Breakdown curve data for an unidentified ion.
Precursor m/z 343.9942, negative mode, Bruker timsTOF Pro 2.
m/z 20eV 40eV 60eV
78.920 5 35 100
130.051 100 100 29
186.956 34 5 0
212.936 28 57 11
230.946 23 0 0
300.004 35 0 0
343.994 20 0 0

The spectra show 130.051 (C5H8NO3-) as the strongest signal at low energy, with 78.920 (Br-) taking its place at high energy.
ADDUCT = [M-H]-
FORMULA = C13H13BrFNO4
SMILES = O=C(O)C1COCCN1C(=O)Cc1ccc(F)c(Br)c1
